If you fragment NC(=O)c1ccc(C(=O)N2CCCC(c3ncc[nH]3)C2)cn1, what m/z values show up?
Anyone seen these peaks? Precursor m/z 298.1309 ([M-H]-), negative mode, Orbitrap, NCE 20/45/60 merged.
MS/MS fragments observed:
strong (>30%): 298.131 [C15H16N5O2-]
medium (5-30%): 121.040 [C6H5N2O-] 41.998 [CNO-]
weak (<5%): 255.125 [C14H15N4O-] 253.109 [C14H13N4O-] 228.114 176.082 [C9H10N3O-] 148.088 [C8H10N3-] 135.056 [C7H7N2O-] 133.077 [C8H9N2-] 133.040 [C7H5N2O-] 119.061 [C7H7N2-] 108.045 [C6H6NO-]
